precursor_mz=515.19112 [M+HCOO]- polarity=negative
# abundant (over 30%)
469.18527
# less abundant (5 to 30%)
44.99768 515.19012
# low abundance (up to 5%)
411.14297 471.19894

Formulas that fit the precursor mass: C21H30F4O7 (+0.3 ppm), C17H27ClF4N8O (-0.7 ppm), C20H37ClFN2O3PS (-1.3 ppm), C26H30O8 (-2.4 ppm), C19H30ClF3N4O4 (+4.6 ppm); 125 CHNOPSFCl formulas within 5 ppm
Give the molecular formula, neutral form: C26H30O8
Assigned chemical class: Lipids and lipid-like molecules > Prenol lipids > Triterpenoids
How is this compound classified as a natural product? Terpenoids / Triterpenoids
2D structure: CC1(C)OC2CC(=O)OCC23C1CC(=O)C1(C)C3CCC2(C)C(c3ccoc3)OC(=O)C3OC321
What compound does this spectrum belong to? Limonin
List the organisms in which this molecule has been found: Citrus reticulata, Citrus medica and 29 more
Which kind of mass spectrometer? Orbitrap ID-X
Which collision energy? 15% (normalized)
